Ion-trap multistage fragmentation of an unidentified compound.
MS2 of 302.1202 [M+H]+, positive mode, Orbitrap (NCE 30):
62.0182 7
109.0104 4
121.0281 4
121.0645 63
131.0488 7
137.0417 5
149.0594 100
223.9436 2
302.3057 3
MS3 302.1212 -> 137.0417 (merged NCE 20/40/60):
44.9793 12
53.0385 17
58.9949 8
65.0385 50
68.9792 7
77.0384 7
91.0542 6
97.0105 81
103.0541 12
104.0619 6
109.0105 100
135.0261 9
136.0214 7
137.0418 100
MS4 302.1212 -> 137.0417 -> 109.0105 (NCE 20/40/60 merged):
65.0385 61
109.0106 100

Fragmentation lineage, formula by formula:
C17H20NO2S+ -(C9H11NO2)-> C8H9S+ -(C2H4)-> C6H5S+
formula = C17H19NO2S
smiles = CCOc1ccccc1C(=O)NCC1(c2cccs2)CC1
